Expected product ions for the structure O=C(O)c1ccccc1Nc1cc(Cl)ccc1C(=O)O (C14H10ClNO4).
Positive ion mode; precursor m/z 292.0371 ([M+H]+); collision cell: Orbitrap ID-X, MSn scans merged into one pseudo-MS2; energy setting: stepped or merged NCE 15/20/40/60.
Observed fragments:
> MZ=166.0650|INT=10 C12H8N+
> MZ=167.0728|INT=30 C12H9N+
> MZ=195.0676|INT=59 C13H9NO+
> MZ=200.0259|INT=9 C12H7ClN+
> MZ=230.0365|INT=100 C13H9ClNO+
> MZ=256.0155|INT=8 C14H7ClNO2+
